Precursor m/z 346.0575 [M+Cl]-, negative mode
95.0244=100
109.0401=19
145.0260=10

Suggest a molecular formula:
C14H12F3N3O2
Which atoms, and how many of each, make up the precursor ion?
C14H12ClF3N3O2-
Structural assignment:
FC(F)(F)c1ccc(CNC(=O)c2cnc(OC)nc2)cc1
Common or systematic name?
2-METHOXY-N-{[4-(TRIFLUOROMETHYL)PHENYL]METHYL}PYRIMIDINE-5-CARBOXAMIDE
Instrument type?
Orbitrap ID-X
Collision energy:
NCE 60%
